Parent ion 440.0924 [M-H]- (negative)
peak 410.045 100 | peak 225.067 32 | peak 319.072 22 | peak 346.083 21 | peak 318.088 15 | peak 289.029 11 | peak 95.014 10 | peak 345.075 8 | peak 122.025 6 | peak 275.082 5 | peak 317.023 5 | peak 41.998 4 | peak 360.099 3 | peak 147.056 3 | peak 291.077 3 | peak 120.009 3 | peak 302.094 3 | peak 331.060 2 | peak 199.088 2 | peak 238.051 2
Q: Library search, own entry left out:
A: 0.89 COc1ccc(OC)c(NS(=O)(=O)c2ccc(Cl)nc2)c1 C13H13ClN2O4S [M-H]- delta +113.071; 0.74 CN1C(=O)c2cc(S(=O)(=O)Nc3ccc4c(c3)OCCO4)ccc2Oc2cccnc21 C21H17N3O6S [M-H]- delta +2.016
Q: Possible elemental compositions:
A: C17H21ClF4N3O2P (+0.2 ppm), C21H19N3O6S (+0.5 ppm), C11H23ClF2N5O7P (+1.2 ppm), C16H22F3N3O4S2 (-1.6 ppm), C17H26F2NO4PS2 (-2.8 ppm); 135 CHNOPSFCl formulas within 5 ppm
Q: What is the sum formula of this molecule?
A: C21H19N3O6S
Q: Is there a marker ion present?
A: 41.998 = cyanate
Q: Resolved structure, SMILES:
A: COc1ccc(OC)c(NS(=O)(=O)c2ccc3c(c2)C(=O)N(C)c2ncccc2O3)c1
Q: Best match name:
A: N-(2,5-dimethoxyphenyl)-11-methyl-10-oxo-10,11-dihydropyrido[3,2-b][1,4]benzoxazepine-8-sulfonamide
Q: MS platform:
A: Orbitrap ID-X
Q: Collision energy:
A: NCE 60
